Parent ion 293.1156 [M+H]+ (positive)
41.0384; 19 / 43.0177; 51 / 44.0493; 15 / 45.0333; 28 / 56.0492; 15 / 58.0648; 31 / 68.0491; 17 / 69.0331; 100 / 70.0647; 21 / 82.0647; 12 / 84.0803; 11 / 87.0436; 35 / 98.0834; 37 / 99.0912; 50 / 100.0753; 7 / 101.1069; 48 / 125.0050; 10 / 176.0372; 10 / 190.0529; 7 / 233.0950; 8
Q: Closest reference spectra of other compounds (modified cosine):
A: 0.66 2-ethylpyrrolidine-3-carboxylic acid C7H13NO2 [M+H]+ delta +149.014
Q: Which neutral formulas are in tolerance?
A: C7H14ClFN10 (+2.7 ppm), C11H20N2O5S (-3.3 ppm), C6H19Cl2FN8 (-3.6 ppm), C17H18F2S (-4.8 ppm); 20 CHNOPSFCl formulas within 5 ppm
Q: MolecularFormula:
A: C11H20N2O5S
Q: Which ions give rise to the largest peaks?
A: 99.0912 C5H11N2+, 69.0331 C4H5O+, 43.0177 C2H3O+
Q: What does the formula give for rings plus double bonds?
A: 3
Q: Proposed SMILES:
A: CC(=O)N1CCCN(S(=O)(=O)CCCC(=O)O)CC1
Q: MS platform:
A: Orbitrap ID-X
Q: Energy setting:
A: NCE 60
